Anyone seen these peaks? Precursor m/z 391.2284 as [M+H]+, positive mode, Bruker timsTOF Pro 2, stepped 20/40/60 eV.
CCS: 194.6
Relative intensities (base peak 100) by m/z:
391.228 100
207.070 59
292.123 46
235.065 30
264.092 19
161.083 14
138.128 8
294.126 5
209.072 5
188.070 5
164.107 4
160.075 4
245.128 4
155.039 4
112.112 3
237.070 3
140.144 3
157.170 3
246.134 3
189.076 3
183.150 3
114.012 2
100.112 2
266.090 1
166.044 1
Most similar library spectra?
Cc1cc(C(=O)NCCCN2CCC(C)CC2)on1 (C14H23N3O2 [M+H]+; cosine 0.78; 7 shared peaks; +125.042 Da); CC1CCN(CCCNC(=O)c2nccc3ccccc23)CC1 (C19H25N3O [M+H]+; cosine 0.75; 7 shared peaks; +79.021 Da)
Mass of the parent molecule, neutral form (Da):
390.2202
Which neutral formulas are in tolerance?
C16H31FN6O2S (-0.5 ppm), C14H33F2N4O4P (+1.0 ppm), C19H30N6OS (+2.4 ppm), C23H32ClFN2 (-6.9 ppm), C12H31FN6O7 (-6.9 ppm); 56 CHNOPSFCl formulas within 10 ppm
Identify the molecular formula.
C19H30N6OS
Proposed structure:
CSc1nc2nc(C)c(CC(=O)NCCCN3CCCCC3C)c(C)n2n1
